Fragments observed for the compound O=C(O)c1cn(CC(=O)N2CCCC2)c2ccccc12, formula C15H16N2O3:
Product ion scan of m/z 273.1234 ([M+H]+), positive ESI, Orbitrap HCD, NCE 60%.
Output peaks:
84.0807 4 C5H10N+
97.0076 7 C8H+
103.0541 5
117.0573 3 C8H7N+
125.0024 3 C9HO+
130.0650 100 C9H8N+
